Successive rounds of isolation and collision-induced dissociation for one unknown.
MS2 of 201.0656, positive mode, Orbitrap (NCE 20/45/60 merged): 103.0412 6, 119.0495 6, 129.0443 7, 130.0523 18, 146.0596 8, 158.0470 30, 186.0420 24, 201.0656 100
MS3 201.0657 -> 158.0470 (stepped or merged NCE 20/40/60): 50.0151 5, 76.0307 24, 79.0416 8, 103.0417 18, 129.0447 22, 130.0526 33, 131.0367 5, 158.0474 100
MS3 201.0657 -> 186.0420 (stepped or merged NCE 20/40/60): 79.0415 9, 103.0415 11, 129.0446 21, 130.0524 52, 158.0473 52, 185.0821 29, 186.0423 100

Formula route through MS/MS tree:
C11H9N2O2+ -(C2H3O)-> C9H6N2O+
C11H9N2O2+ -(CH3)-> C10H6N2O2+
Q: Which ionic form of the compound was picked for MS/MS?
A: [M+H-H2O]+
Q: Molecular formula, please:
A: C11H10N2O3
Q: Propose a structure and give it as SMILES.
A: Cn1nc(CC(=O)O)c2ccccc2c1=O
